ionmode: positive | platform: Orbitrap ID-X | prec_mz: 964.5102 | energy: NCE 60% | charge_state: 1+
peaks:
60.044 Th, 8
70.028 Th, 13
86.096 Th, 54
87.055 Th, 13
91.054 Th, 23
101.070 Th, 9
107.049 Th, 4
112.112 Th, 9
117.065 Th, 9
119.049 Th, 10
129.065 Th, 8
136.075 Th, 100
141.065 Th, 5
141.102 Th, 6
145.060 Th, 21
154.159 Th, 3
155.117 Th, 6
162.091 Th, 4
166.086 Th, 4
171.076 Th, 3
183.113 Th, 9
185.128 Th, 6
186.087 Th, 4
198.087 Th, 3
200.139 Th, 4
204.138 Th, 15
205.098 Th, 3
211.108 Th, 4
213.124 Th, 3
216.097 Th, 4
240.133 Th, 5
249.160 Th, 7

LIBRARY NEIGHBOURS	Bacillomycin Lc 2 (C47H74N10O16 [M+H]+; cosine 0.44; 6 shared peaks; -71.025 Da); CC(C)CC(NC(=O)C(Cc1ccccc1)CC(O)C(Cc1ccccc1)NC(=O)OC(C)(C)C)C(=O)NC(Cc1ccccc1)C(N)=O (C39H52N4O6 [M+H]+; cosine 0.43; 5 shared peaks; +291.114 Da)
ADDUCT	[M+H]+
NEUTRAL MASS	963.5025
FORMULA	C43H69N11O14
FRAGMENTS	249.160 C14H21N2O2+; 185.128 C9H17N2O2+; 183.113 C9H15N2O2+; 136.075 C8H10NO+; 119.049 C8H7O+; 91.054 C7H7+; 86.096 C5H12N+; 60.044 C2H6NO+
DIAGNOSTIC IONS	136.075 = tyrosine immonium, 107.049 = hydroxybenzyl, 91.054 = benzyl/tropylium, 86.096 = leucine/isoleucine immonium
GROUPS	carboxylic acid, amide, phenol, alcohol, primary amine, benzene ring
SMILES	CC(C)CC(NC(=O)C(CC(N)=O)NC(=O)C(CC(C)C)NC(=O)C(CC(N)=O)NC(=O)C(C)NC(=O)CNC(=O)C(CO)NC(=O)C(CC(C)C)NC(=O)C(N)Cc1ccc(O)cc1)C(=O)O
NAME	Carcinoembryonic Antigen CEA
